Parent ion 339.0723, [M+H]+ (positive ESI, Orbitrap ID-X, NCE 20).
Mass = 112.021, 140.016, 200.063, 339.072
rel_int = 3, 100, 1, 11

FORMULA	C14H12F2N4O2S
SMILES	FC(F)COc1ncccc1-c1noc(CCc2nccs2)n1
